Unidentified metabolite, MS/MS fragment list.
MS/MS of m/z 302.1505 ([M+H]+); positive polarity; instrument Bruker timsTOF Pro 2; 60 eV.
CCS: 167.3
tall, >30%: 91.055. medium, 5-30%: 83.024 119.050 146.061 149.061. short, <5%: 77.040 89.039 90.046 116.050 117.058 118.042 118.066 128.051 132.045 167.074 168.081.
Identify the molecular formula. C16H19N3O3. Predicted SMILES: COCc1ccccc1C(=O)N1CCC(c2nc(C)no2)C1.
